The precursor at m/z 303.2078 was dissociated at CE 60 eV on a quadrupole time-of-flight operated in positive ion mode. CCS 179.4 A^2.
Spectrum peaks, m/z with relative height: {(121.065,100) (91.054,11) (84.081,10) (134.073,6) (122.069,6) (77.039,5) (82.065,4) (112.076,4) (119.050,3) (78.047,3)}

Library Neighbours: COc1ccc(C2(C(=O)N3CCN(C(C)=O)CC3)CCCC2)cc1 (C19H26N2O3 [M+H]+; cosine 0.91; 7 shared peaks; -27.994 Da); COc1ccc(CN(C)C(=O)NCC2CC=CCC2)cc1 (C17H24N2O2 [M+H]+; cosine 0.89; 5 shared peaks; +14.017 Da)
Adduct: [M+H]+
Candidate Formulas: C11H26N8S (+1.4 ppm), C18H26N2O2 (+3.6 ppm), C11H23FN8O (+8.7 ppm); 13 CHNOPSFCl formulas within 10 ppm
Formula: C18H26N2O2
Fragments: 134.073 C9H10O+, 121.065 C8H9O+, 119.050 C8H7O+, 112.076 C6H10NO+, 91.054 C7H7+, 84.081 C5H10N+, 82.065 C5H8N+, 77.039 C6H5+
Smiles: c1cc(OC)ccc1C1(NC(=O)C2CCN(C)C2)CCCC1
